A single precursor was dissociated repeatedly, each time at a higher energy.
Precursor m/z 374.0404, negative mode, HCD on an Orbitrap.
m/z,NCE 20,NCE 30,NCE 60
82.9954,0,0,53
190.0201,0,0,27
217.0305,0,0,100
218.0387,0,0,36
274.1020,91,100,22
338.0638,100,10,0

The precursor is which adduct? [M+Cl]-
Product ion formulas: 338.0638 C14H16N3O3S2-; 274.1020 C14H16N3OS-; 218.0387 C10H8N3OS-; 82.9954 C4H3S-
What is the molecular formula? C14H17N3O3S2
Proposed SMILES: CC(C)(C)n1nc2c(c1NC(=O)c1cccs1)CS(=O)(=O)C2
